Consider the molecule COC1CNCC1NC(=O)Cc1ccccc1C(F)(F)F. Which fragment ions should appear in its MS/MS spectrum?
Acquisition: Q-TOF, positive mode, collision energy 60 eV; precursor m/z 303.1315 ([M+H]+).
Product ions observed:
68.050 (34, C4H6N+), 83.030 (3), 89.039 (5), 109.045 (77), 116.050 (27, C8H6N+), 119.030 (9, C8H4F+), 136.056 (6), 139.036 (8, C8H5F2+), 147.036 (2), 159.042 (100, C8H6F3+)
